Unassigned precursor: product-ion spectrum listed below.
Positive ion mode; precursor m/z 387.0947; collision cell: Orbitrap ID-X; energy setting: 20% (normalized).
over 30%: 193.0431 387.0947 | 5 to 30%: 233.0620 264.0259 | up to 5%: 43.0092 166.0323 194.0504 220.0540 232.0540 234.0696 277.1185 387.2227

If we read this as [M+H]+, the neutral should be 387.0947 - 1.0073 = 386.0874 Da.
Of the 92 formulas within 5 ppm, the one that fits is C18H18N4O2S2 (+0.8 ppm, RDBE 12).
Diagnostic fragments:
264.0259 C11H10N3OS2+, loss of C7H9NO
194.0504 C9H10N2OS+, loss of C9H9N2OS
193.0431 C9H9N2OS+, loss of C9H10N2OS
Structure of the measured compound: 7-methoxy-3-[2-(7-methoxy-2H-1,4-benzothiazin-3-yl)hydrazino]-2H-1,4-benzothiazine, C18H18N4O2S2, COc1ccc2c(c1)SCC(NNC1=Nc3ccc(OC)cc3SC1)=N2.
